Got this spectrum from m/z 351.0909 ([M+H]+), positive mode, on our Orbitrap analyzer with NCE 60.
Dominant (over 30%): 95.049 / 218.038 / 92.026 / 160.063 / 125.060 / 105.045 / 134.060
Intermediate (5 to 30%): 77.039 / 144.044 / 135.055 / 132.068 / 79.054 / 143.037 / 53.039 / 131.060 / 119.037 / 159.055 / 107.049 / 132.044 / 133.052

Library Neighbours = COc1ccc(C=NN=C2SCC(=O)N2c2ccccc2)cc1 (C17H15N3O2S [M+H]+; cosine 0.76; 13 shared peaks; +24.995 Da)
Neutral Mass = 350.0837
Formula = C18H14N4O2S
Precursor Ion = C18H15N4O2S+
Fragments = 218.038 C10H8N3OS+, 134.060 C8H8NO+, 119.037 C7H5NO+, 107.049 C7H7O+, 95.049 C6H7O+, 92.026 C6H4O+, 79.054 C6H7+, 77.039 C6H5+
Diagnostic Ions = 77.039 = phenyl
Smiles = COc1ccc(C2Nn3c(nnc3-c3cc4ccccc4o3)S2)cc1
